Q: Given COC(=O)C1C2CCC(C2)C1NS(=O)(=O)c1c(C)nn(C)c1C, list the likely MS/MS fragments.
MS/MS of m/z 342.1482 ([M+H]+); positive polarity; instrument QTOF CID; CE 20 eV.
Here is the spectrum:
s [> 30 %]: 173.0387, 310.1224 [C14H20N3O3S+]
m [5–30 %]: 153.0918 [C9H13O2+], 175.0350, 342.1485 [C15H24N3O4S+]
w [≤ 5 %]: 111.0921 [C6H11N2+], 312.1200
CCS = 176.3
